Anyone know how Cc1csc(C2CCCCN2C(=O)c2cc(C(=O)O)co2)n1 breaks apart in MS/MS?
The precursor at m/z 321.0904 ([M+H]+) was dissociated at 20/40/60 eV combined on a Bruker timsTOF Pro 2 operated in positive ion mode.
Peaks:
WEAK (up to 5%):
95.0132 [C5H3O2+] / 111.0080 [C5H3O3+] / 150.0377 [C8H8NS+] / 151.0450 [C8H9NS+] / 303.0804 [C15H15N2O3S+]
MEDIUM (5 to 30%):
92.9977 [C5HO2+] / 100.0221 [C4H6NS+] / 112.0220 [C5H6NS+] / 120.9924 [C6HO3+] / 137.0299 [C7H7NS+] / 138.0373 [C7H8NS+] / 166.0689 [C9H12NS+] / 222.0766 [C11H12NO4+] / 252.0330
STRONG (over 30%):
139.0031 [C6H3O4+] / 208.0609 [C10H10NO4+] / 321.0909 [C15H17N2O4S+]
